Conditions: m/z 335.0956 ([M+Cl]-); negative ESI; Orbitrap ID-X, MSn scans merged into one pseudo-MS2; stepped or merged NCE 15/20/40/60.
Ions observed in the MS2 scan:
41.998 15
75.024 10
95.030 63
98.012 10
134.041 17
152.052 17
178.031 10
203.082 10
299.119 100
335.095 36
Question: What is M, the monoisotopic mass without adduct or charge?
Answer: 300.1274
Question: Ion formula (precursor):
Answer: C17H17ClFN2O2-
Question: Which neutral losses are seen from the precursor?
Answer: ClH (hydrogen chloride) to 299.119
Question: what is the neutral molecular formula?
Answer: C17H17FN2O2
Question: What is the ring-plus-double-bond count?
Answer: 10
Question: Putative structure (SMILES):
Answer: c1(C(C)NC(=O)CNC(=O)c2cccc(F)c2)ccccc1
